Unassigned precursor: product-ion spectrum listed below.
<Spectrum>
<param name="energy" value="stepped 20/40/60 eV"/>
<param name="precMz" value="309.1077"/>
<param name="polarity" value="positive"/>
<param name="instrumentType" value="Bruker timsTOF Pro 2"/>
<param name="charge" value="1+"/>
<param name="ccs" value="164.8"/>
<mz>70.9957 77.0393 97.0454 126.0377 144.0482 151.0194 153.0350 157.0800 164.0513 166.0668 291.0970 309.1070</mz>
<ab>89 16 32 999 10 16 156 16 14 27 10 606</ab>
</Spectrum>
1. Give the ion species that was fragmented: [M+H]+
2. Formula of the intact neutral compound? C15H17FN2O2S
3. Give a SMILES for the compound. CCc1nc(CN(C)Cc2ccc(F)cc2C(=O)O)cs1
4. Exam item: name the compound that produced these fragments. 2-({[(2-ethyl-1,3-thiazol-4-yl)methyl](methyl)amino}methyl)-5-fluorobenzoic acid
